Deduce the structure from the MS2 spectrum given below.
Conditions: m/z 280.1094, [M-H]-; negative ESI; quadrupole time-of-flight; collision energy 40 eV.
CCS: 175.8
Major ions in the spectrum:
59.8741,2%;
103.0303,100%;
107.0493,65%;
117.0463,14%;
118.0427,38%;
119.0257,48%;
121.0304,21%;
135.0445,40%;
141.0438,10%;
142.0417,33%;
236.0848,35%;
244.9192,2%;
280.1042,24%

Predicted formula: C16H15N3O2
Can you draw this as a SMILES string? C1CN(c2ccc(C#N)nc2)CC(c2cccc(O)c2)O1
